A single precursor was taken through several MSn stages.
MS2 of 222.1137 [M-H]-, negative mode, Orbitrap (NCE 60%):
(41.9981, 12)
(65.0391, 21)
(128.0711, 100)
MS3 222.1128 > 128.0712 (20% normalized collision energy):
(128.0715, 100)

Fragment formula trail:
C12H16NO3- -(C6H6O)-> C6H10NO2-
{"formula": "C12H17NO3", "smiles": "O=C(NC1(C(=O)O)CCCC1)C1CC=CC1"}
